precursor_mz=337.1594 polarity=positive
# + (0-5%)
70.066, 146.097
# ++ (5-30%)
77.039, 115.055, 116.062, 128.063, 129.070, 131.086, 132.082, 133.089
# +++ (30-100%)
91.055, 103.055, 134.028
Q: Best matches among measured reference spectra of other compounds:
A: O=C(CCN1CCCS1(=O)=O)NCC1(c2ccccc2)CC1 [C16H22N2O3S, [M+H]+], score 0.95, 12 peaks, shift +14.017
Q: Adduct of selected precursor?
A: [M+H]+
Q: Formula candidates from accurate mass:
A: C17H24N2O3S (+4.0 ppm), C12H25ClN6OS (+6.6 ppm), C12H24F4N2O2S (+7.9 ppm), C22H24OS (-7.9 ppm), C17H27ClF2S (+9.3 ppm); 47 CHNOPSFCl formulas within 10 ppm
Q: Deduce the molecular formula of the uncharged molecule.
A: C17H24N2O3S
Q: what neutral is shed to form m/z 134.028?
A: C13H17NO
Q: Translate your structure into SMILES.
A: CN(CC1(c2ccccc2)CC1)C(=O)CCN1CCCS1(=O)=O
Q: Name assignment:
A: 3-(1,1-dioxo-1lambda6,2-thiazolidin-2-yl)-N-methyl-N-[(1-phenylcyclopropyl)methyl]propanamide
Q: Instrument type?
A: Bruker timsTOF Pro 2
Q: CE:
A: 60 eV
Q: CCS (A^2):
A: 174.4
